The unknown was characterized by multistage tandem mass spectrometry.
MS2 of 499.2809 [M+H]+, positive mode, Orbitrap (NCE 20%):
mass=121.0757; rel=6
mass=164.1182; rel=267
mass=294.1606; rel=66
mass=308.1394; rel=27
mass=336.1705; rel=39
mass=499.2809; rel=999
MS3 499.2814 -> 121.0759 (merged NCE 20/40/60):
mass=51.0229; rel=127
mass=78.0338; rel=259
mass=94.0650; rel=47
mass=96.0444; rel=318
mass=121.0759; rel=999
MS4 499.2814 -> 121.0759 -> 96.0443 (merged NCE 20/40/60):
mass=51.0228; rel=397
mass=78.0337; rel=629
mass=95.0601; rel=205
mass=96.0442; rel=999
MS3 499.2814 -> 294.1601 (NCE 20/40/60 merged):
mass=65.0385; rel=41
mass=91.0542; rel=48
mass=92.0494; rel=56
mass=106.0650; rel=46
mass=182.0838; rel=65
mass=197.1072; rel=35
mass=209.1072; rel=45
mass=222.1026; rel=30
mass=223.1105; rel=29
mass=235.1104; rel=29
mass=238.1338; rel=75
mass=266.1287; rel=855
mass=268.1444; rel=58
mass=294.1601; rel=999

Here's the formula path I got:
C29H35N6O2+ -(C22H26N4O2)-> C7H9N2+
C29H35N6O2+ -(C11H15N3O)-> C18H20N3O+
{"formula": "C29H34N6O2", "smiles": "CCOc1nc2c(c(C)nn2-c2cccc(C)c2)c(C)c1CCC(=O)N1CCN(c2ccccn2)CC1"}
